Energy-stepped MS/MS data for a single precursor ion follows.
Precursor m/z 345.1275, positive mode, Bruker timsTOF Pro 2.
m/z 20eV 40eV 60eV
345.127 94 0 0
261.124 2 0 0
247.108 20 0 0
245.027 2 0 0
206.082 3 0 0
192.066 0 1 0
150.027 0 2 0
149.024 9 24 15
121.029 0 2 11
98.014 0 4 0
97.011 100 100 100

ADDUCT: [M+H]+
FORMULA: C18H20N2O3S
SMILES: O=C(c1ccc2c(c1)OCO2)N1CCCN(Cc2cccs2)CC1
